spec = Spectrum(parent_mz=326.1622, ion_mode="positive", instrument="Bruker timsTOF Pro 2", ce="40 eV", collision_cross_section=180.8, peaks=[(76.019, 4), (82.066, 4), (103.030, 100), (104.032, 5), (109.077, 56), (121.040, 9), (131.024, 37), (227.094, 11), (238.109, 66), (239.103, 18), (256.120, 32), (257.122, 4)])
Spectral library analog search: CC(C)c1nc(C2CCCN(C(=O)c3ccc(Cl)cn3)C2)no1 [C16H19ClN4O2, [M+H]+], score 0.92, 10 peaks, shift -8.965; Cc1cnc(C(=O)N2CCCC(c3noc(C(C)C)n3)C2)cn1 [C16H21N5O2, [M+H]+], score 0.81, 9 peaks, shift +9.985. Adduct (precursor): [M+H]+. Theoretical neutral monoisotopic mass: 325.1539. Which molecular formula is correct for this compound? C17H19N5O2. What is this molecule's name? 6-{3-[5-(propan-2-yl)-1,2,4-oxadiazol-3-yl]piperidine-1-carbonyl}pyridine-3-carbonitrile. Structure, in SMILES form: CC(C)c1nc(C2CCCN(C(=O)c3ccc(C#N)cn3)C2)no1.
